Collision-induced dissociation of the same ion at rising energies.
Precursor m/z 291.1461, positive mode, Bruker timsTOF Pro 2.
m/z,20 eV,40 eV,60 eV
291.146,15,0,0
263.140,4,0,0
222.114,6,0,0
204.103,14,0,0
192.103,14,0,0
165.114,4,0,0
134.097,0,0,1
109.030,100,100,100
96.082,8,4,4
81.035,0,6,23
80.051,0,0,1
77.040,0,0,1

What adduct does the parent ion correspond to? [M+H]+. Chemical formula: C14H18N4O3. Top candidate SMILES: Cc1cc(C(=O)N2CCCC(O)(Cn3ccnn3)C2)co1. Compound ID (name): 1-(5-methylfuran-3-carbonyl)-3-[(1H-1,2,3-triazol-1-yl)methyl]piperidin-3-ol.
